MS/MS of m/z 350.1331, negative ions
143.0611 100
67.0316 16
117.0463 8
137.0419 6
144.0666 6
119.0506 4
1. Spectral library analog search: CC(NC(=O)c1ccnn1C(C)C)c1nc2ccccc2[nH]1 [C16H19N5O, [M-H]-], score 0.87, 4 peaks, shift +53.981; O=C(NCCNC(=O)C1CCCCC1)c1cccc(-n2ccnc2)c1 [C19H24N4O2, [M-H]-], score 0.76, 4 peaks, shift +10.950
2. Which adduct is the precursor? [M-H]-
3. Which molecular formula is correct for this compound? C20H21N3OS
4. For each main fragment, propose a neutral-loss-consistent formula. 143.0611 C9H7N2-, 137.0419 C8H9S-, 119.0506 C8H7O-, 67.0316 C3H3N2-
5. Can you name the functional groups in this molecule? amide, thioether, benzene ring, imidazole
6. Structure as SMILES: C(SC)c1ccc(C(=O)NC(C)c2ccc(-n3ccnc3)cc2)cc1
7. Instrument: Bruker timsTOF Pro 2
8. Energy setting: 60 eV
9. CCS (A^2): 199.1
